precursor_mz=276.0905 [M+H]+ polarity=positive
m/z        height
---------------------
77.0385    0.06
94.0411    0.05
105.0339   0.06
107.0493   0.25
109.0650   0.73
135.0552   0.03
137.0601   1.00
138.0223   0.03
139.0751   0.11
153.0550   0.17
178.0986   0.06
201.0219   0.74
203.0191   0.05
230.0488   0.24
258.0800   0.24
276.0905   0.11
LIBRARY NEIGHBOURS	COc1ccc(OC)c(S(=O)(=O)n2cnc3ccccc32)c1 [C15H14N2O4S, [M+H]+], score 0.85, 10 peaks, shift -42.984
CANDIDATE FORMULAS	C11H17NO5S (+1.7 ppm), C7H8F3N9 (-8.2 ppm), C17H10FN3 (-9.6 ppm); 33 CHNOPSFCl formulas within 10 ppm
FORMULA	C11H17NO5S
FRAGMENTS	201.0219 C8H9O4S+; 137.0601 C8H9O2+; 109.0650 C7H9O+
SMILES	COc1ccc(OC)c(S(=O)(=O)NCCCO)c1
INSTRUMENT	Bruker timsTOF Pro 2
COLLISION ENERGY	20 eV
CCS	156.8
